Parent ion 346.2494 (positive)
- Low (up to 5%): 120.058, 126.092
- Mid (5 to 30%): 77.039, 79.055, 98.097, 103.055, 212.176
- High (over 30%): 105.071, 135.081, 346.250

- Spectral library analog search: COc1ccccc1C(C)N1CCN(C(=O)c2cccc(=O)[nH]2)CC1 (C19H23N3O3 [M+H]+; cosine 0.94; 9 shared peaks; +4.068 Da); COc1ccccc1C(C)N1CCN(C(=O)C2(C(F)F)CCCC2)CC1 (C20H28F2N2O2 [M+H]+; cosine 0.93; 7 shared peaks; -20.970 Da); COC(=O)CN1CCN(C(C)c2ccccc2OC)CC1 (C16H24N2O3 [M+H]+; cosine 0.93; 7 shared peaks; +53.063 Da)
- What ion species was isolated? [M+H]+
- From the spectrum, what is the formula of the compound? C20H31N3O2
- Ring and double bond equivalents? 7
- Which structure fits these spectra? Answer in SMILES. COc1ccccc1C(C)N1CCN(C(=O)C2CCCN(C)C2)CC1
- Which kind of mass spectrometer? Bruker timsTOF Pro 2
- Which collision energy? stepped 20/40/60 eV
- Collision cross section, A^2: 192.3
